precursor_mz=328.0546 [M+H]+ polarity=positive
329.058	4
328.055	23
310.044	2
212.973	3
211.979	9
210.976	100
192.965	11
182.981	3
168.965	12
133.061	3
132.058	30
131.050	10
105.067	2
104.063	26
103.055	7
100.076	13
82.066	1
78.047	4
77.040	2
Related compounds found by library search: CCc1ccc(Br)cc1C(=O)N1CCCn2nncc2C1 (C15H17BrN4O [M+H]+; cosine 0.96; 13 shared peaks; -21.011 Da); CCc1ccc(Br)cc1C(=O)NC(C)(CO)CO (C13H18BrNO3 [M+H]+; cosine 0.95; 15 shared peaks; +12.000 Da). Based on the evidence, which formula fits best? C14H18BrNO3. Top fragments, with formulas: 210.976 C9H8BrO+; 168.965 C7H6Br+; 132.058 C9H8O+; 104.063 C8H8+; 100.076 C5H10NO+. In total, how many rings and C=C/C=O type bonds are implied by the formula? 6. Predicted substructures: amide; alcohol; benzene ring; piperidine; aryl bromide. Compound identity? (3R,5S)-1-(5-bromo-2-ethylbenzoyl)piperidine-3,5-diol. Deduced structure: CCc1ccc(Br)cc1C(=O)N1CC(O)CC(O)C1. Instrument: Bruker timsTOF Pro 2. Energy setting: stepped 20/40/60 eV. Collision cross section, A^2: 165.2.
